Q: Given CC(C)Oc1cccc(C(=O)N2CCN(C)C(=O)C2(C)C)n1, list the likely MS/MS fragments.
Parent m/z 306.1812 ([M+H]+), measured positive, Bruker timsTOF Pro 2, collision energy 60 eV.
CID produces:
94.0298  100 [C5H4NO+]; 103.0300  8 [C6H3N2+]; 112.0406  5 [C5H6NO2+]; 121.0407  74 [C6H5N2O+]; 122.0247  12 [C6H4NO2+]; 125.1083  5 [C7H13N2+]; 126.0923  84 [C7H12NO+]; 163.0515  6 [C8H7N2O2+]; 165.0670  9 [C8H9N2O2+]; 177.0672  4 [C9H9N2O2+]; 178.0992  6 [C9H12N3O+]; 179.0816  8 [C9H11N2O2+]
Ion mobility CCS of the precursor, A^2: 178.4
